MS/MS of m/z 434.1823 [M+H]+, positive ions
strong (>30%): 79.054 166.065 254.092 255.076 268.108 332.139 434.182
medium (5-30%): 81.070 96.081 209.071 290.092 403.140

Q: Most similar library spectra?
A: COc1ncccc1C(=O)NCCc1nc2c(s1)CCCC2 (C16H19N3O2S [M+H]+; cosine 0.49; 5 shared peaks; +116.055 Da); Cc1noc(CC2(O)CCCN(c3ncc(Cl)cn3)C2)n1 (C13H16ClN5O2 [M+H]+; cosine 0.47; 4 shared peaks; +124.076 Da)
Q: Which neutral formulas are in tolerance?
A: C23H23N5O4 (0.0 ppm), C16H29ClN7O3P (-1.8 ppm), C12H26ClF2N9O4 (-3.3 ppm); 74 CHNOPSFCl formulas within 5 ppm
Q: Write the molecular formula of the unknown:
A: C23H23N5O4
Q: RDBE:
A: 15
Q: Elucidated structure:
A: c12c(C(=O)NCC3CCCC34NC(=O)NC4=O)cc(-c3ccc(C)cc3)nc1onc2C
Q: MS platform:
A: Orbitrap ID-X, MSn scans merged into one pseudo-MS2
Q: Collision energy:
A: NCE 15/20/30/40/60 merged
